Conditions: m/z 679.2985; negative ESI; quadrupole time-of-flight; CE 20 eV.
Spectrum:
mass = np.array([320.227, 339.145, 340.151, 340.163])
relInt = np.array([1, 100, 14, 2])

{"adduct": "[2M-H]-", "formula": "C18H20N4O3", "rdbe": "11"}
